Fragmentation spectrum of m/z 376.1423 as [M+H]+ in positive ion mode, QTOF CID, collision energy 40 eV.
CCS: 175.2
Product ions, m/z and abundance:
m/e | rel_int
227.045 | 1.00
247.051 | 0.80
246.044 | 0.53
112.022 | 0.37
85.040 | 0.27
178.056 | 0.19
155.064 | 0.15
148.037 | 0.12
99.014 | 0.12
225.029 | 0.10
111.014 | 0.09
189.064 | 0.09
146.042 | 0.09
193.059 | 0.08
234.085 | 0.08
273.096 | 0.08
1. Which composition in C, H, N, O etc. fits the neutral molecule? C15H20F3N5OS
2. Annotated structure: Cc1noc(C2(C(F)(F)F)CCN(Cc3ncc(CN(C)C)s3)C2)n1
